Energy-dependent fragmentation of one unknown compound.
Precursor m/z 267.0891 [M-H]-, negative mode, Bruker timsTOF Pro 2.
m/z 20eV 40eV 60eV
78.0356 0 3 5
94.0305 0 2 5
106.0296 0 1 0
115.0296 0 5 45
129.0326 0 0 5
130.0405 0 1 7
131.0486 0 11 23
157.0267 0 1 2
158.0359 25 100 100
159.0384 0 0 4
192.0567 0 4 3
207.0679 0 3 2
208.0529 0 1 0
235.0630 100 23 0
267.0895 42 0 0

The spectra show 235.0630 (C13H7N4O-) as the strongest signal at low energy, with 158.0359 (C8H4N3O-) taking its place at high energy.
- Fragment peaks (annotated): 235.0630 C13H7N4O-; 158.0359 C8H4N3O-; 115.0296 C7H3N2-
- Proposed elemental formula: C14H12N4O2
- Please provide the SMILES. COc1ncccc1C(=O)Nc1cccc2[nH]cnc12
